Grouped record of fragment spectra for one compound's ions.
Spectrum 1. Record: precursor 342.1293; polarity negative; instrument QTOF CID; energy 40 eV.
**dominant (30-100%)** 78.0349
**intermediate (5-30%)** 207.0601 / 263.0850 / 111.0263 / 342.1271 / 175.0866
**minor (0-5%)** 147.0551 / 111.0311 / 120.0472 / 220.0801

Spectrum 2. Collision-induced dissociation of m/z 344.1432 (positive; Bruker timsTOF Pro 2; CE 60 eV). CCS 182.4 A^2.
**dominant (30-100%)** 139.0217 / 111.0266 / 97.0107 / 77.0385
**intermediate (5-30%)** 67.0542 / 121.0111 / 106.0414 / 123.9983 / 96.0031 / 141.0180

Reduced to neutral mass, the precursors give 343.1366 from 342.1293 as [M-H]-, 343.1359 from 344.1432 as [M+H]+.
Formula:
C18H21N3O2S
Which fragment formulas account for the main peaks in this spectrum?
from the [M-H]- precursor, 263.0850 C13H15N2O2S-; 207.0601 C10H11N2OS-; 175.0866 C10H11N2O-; 111.0263 C6H7S-; 78.0349 C5H4N-
Title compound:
N-[1-(3-ethylthiophene-2-carbonyl)piperidin-4-yl]pyridine-3-carboxamide
Connectivity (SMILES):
CCc1ccsc1C(=O)N1CCC(NC(=O)c2cccnc2)CC1
